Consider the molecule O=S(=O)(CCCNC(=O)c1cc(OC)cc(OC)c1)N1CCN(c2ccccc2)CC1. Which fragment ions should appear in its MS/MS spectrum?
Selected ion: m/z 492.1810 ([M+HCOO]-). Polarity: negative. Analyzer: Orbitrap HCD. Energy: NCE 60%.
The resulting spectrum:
> 41.9982 : 2% <CNO->
> 44.9977 : 88%
> 63.9618 : 40% <O2S->
> 64.9697 : 100% <HO2S->
> 106.0655 : 7%
> 161.1078 : 5% <C10H13N2->
> 180.0657 : 28%
> 225.0693 : 20% <C10H13N2O2S->
